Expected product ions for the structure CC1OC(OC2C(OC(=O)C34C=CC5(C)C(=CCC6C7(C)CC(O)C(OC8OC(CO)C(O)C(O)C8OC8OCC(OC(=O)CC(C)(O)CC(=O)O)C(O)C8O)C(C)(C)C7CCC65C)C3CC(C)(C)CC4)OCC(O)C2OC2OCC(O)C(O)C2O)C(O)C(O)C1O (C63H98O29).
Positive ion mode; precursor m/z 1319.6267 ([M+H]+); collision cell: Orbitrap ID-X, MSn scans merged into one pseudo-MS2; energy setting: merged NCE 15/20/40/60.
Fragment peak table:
405.1398 786
387.1292 576
369.1195 300
277.0923 702
259.0814 571
241.0708 312
225.0761 441
175.0600 632
111.0438 999
97.0282 517
83.0488 444
69.0332 590
